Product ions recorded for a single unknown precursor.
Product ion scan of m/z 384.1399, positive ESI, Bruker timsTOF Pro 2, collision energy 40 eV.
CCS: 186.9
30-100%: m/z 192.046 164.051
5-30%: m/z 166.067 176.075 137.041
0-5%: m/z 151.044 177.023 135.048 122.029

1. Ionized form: [M+H]+
2. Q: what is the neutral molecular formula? C17H22FN3O4S
3. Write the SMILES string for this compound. COc1ccc(F)c2[nH]c(C(=O)NCC3CCN(S(C)(=O)=O)CC3)cc12
